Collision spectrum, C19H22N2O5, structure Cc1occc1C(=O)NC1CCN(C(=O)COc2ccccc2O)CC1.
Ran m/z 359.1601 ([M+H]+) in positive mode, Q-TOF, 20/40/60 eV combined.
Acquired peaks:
over 30%	109.029
5 to 30%	82.066 209.129 341.150 359.161
up to 5%	83.074 84.082 95.050 233.129
